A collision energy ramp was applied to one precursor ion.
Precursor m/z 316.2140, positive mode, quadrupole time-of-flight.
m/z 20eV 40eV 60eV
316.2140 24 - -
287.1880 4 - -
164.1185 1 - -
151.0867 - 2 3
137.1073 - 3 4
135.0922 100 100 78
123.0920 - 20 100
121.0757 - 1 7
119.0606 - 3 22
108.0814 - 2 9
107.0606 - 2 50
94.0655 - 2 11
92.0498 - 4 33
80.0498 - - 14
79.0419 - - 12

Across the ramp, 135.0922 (C8H11N2+) is the base peak at the low end and 123.0920 (C7H11N2+) at the high end.
1. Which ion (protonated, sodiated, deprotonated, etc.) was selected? [M+H]+
2. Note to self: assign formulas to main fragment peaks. 135.0922 C8H11N2+, 123.0920 C7H11N2+, 119.0606 C7H7N2+, 107.0606 C6H7N2+, 94.0655 C6H8N+, 92.0498 C6H6N+, 80.0498 C5H6N+, 79.0419 C5H5N+
3. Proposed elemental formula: C17H25N5O
4. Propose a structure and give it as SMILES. C(NCc1cnccc1N(C)C)C1CCCOC1c1cn[nH]c1
5. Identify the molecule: N,N-dimethyl-3-[({[(2R,3S)-2-(1H-pyrazol-4-yl)oxan-3-yl]methyl}amino)methyl]pyridin-4-amine
